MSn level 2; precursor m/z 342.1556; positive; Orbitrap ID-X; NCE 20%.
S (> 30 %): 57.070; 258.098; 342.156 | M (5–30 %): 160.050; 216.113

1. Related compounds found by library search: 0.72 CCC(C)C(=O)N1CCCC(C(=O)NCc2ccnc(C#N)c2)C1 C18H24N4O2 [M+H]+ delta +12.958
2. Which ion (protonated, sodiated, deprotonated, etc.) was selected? [M+H]+
3. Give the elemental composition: C17H19N5O3
4. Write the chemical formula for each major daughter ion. 258.098 C12H12N5O2+; 216.113 C12H14N3O+; 160.050 C8H6N3O+; 57.070 C4H9+
5. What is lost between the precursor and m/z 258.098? C5H8O
6. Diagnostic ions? 57.070 = butyl cation
7. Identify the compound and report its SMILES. Cc1cc(=O)nc(-n2nc(-c3ccco3)cc2NC(=O)C(C)(C)C)[nH]1
